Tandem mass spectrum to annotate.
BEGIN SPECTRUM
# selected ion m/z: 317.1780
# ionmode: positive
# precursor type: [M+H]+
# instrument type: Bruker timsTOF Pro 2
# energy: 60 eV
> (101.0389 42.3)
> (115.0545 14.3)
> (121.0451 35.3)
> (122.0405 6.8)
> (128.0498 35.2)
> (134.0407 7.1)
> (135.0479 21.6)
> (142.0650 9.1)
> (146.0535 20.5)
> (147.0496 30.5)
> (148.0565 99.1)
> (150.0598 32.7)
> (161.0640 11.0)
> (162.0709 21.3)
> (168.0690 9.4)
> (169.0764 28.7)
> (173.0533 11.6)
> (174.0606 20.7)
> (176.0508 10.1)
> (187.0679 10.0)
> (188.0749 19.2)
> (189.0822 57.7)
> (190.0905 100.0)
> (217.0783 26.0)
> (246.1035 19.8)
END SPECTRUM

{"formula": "C17H21FN4O", "groups": "amide, secondary amine, benzene ring, piperazine, pyrazole, aryl fluoride", "name": "1-[4-(3,5-dimethyl-1H-pyrazol-1-yl)-3-fluorobenzoyl]-3-methylpiperazine", "smiles": "Cc1cc(C)n(-c2ccc(C(=O)N3CCNC(C)C3)cc2F)n1"}
